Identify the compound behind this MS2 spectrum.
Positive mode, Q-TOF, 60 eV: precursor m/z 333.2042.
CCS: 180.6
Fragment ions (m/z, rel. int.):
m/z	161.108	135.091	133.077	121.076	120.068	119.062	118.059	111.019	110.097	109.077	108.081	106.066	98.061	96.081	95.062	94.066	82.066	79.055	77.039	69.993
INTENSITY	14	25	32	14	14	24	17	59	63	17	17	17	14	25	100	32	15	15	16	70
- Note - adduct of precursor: [M+H]+
- Note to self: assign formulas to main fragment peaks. 133.077 C8H9N2+, 111.019 C4H3N2O2+, 110.097 C7H12N+, 95.062 C5H7N2+, 94.066 C6H8N+
- Which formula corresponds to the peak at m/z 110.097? C7H12N+
- Neutral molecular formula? C16H24N6O2
- Count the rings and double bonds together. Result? 8
- Molecular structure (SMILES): Cc1nonc1C(=O)N(C)CC1CCCN(C)C1c1ccnn1C
